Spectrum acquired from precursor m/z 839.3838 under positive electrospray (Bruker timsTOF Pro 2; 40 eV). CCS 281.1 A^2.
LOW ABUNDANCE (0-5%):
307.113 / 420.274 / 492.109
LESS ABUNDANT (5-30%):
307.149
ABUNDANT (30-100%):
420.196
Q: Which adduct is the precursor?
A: [2M+H]+
Q: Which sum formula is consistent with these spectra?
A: C21H29N3O4S
